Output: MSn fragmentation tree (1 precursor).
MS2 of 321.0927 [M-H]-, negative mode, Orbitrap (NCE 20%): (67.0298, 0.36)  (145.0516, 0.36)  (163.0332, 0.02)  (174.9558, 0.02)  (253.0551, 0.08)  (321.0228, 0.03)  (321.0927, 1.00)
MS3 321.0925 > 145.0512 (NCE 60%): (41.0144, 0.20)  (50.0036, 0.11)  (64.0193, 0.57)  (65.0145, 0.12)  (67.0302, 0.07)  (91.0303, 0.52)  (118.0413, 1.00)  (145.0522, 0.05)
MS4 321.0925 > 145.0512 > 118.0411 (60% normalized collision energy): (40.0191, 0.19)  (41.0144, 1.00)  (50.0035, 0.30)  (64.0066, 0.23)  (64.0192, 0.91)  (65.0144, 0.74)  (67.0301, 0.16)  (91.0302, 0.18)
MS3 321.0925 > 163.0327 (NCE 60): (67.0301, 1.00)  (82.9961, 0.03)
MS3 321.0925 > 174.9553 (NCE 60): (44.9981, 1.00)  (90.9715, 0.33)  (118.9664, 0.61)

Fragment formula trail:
C16H13N6S- -(C9H8N2S)-> C7H5N4- -(CHN)-> C6H4N3-
C16H13N6S- -(C8H6N4)-> C8H7N2S-
{"formula": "C16H14N6S", "smiles": "c1cnc2ncnc(NCC(c3ccsc3)n3cccn3)c2c1"}
